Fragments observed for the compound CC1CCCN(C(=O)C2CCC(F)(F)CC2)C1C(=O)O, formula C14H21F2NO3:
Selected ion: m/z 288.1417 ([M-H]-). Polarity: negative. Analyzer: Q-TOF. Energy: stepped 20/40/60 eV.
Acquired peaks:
142.0873 24 [C7H12NO2-] / 204.1397 17 [C13H18NO-] / 224.1460 32 [C13H19FNO-] / 244.1524 24 [C13H20F2NO-] / 288.1420 100 [C14H20F2NO3-]
Collision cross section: 166.4
